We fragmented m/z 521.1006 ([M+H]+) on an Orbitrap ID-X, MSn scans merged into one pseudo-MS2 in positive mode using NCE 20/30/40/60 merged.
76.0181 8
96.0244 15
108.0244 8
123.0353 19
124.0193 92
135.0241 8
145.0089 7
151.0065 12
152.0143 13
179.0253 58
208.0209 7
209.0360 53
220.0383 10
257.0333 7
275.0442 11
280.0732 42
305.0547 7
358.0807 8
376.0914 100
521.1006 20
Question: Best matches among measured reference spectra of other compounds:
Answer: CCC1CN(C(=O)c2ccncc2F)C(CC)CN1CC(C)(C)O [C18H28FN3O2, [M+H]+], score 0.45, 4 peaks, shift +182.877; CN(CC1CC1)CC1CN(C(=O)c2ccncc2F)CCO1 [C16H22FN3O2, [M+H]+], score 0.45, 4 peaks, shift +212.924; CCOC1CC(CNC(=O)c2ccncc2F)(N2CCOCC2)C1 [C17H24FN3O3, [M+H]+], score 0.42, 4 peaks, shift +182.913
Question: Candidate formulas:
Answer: C21H18ClF5N4O4 (-0.7 ppm), C16H15F3N8O9 (+3.7 ppm), C18H21FN4O11S (+4.2 ppm), C20H21F4N4O4PS (-4.6 ppm); 330 CHNOPSFCl formulas within 5 ppm
Question: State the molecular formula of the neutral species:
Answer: C21H18ClF5N4O4
Question: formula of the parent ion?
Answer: C21H19ClF5N4O4+
Question: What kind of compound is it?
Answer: Anilides
Question: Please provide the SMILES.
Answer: CCn1c(CO)nn(-c2cc(OC(C)C(F)(F)F)c(C(=O)Nc3c(F)cccc3Cl)cc2F)c1=O
